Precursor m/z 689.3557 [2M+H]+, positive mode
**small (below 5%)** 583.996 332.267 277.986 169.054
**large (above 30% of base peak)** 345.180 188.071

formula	C19H24N2O4
smiles	CCOC(=O)C1CCCN(C(=O)c2cccc(N3CCCC3=O)c2)C1
name	ethyl 1-[3-(2-oxopyrrolidin-1-yl)benzoyl]piperidine-3-carboxylate
instrument	Bruker timsTOF Pro 2
collision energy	40 eV
ccs	254.1
